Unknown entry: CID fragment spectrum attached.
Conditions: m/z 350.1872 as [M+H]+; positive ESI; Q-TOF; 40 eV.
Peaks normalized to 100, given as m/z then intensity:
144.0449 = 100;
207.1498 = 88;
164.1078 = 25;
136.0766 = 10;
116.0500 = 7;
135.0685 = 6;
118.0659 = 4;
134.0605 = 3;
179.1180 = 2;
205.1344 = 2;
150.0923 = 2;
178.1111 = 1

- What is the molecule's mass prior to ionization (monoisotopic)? 349.1790
- Calculated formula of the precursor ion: C21H24N3O2+
- MS2 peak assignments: 207.1498 C12H19N2O+, 164.1078 C10H14NO+, 144.0449 C9H6NO+
- What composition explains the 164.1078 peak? C10H14NO+
- Which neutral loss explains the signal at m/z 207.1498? C9H5NO
- State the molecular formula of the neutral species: C21H23N3O2
- Anyone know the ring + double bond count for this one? 12
- What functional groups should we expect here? amide; aniline nitrogen; benzene ring; indole; piperazine
- Candidate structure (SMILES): O(CC)c1ccccc1N1CCN(C(=O)c2c[nH]c3ccccc23)CC1
- Compound: 3-[4-(2-ethoxyphenyl)piperazine-1-carbonyl]-1H-indole
